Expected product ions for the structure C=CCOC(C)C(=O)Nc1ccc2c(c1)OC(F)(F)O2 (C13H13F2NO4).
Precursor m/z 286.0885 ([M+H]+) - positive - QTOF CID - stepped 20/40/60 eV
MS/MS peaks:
mz,intensity
77.0399,13
173.0291,31
174.0919,16
186.0369,15
194.0621,23
202.0869,16
214.0682,100
240.0843,36
